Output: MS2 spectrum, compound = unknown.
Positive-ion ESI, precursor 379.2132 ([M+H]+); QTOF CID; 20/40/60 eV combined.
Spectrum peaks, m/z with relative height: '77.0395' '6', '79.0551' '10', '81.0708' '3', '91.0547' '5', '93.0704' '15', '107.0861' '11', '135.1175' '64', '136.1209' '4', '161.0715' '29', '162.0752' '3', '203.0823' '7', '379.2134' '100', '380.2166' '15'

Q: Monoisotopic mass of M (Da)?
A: 378.2056
Q: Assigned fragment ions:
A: 203.0823 C11H11N2O2+, 161.0715 C9H9N2O+, 135.1175 C10H15+, 107.0861 C8H11+, 93.0704 C7H9+, 79.0551 C6H7+
Q: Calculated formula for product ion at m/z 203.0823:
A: C11H11N2O2+
Q: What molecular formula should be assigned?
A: C22H26N4O2
Q: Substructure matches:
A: nitrile, pyridine
Q: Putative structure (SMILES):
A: Cc1[nH]c(=O)c(C#N)c(C)c1CCc1nc(C23CC4CC(CC(C4)C2)C3)no1
Q: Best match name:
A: 5-{2-[3-(adamantan-1-yl)-1,2,4-oxadiazol-5-yl]ethyl}-4,6-dimethyl-2-oxo-1,2-dihydropyridine-3-carbonitrile
